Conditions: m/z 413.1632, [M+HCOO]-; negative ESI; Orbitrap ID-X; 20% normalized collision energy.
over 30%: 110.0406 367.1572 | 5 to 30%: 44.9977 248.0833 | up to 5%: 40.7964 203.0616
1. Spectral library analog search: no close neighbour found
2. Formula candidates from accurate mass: C20H21FN4O2 (+0.4 ppm), C20H29FOS2 (+1.7 ppm), C19H28O5S (-2.0 ppm); 36 CHNOPSFCl formulas within 5 ppm
3. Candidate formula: C20H21FN4O2
4. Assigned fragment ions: 367.1572 C20H20FN4O2-, 110.0406 C6H5FN-
5. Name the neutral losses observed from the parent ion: CH2O2 (formic acid from the adduct) to 367.1572
6. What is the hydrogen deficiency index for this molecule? 12
7. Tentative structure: O=C(Nc1ccc(F)cc1)NC1CCN(C(=O)N2CCc3ccccc32)C1
